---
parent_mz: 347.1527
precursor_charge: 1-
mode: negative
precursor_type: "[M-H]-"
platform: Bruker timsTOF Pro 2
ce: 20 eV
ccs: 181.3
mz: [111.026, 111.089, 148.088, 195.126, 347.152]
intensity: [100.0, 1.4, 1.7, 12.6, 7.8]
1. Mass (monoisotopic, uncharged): 348.1598
2. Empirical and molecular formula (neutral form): C17H21FN4O3
3. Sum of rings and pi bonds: 9
4. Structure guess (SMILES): C1COC(c2nc(CCC)n[nH]2)CN1C(=O)COc1ccccc1F
5. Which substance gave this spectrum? 2-(2-fluorophenoxy)-1-[2-(3-propyl-1H-1,2,4-triazol-5-yl)morpholin-4-yl]ethan-1-one
